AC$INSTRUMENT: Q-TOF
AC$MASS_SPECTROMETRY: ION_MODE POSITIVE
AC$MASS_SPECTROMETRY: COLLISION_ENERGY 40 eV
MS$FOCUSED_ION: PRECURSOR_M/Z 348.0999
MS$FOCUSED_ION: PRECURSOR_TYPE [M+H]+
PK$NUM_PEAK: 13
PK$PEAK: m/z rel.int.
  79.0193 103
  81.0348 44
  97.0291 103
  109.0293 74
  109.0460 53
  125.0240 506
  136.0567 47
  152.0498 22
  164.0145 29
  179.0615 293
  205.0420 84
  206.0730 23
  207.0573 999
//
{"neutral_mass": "347.0917", "formula": "C16H14FN3O5", "diagnostic_ions": "109.0460 = fluorobenzyl", "groups": "carboxylic acid, amide, urea, benzene ring, furan, aryl fluoride", "smiles": "O=C(O)c1ccc(CNC(=O)c2cc(N3CCNC3=O)ccc2F)o1"}
